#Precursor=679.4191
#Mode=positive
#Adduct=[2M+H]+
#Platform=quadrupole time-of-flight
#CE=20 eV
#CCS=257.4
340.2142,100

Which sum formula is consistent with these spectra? C19H25N5O. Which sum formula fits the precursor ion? C38H51N10O2+.
